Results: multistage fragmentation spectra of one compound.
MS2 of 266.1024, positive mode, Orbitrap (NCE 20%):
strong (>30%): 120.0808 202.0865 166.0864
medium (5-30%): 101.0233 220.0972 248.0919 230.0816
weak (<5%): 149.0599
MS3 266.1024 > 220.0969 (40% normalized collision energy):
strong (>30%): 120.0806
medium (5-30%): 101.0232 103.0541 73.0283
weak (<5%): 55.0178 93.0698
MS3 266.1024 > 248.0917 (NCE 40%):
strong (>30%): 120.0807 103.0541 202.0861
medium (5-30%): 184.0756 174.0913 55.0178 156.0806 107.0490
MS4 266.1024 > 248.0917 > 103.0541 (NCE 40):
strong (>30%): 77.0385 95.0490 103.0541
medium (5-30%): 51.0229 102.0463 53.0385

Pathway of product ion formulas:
C13H16NO5+ -(CH2O2)-> C12H14NO3+
C13H16NO5+ -(H2O)-> C13H14NO4+ -(C5H7NO4)-> C8H7+
1. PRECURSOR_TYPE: [M+H]+
2. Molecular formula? C13H15NO5
3. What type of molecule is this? Organic acids and derivatives > Carboxylic acids and derivatives > Amino acids, peptides, and analogues
4. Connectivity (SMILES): O=C(O)CCC(=O)NC(Cc1ccccc1)C(=O)O
5. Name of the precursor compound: Succinic acid L-phenylalanine
